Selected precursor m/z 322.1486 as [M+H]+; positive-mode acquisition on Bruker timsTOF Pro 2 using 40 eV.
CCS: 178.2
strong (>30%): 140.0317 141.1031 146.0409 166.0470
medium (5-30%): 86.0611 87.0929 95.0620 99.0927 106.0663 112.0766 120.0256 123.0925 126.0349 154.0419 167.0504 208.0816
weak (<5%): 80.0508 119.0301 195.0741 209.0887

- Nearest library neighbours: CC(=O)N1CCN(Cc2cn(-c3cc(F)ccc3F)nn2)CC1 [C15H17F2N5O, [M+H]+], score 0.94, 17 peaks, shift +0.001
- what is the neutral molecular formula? C15H17F2N5O
- Determine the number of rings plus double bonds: 9
- Give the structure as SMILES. CC(=O)N1CCN(Cc2cn(-c3c(F)cccc3F)nn2)CC1
